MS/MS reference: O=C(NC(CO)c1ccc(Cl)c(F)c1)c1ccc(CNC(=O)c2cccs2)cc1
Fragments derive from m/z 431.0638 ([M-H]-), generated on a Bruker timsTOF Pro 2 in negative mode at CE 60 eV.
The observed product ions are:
strong (>30%): 128.9898 126.0015 148.0187
medium (5-30%): 108.9843 82.9957 183.9956 132.0440 216.0491
Ion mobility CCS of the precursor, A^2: 214.1
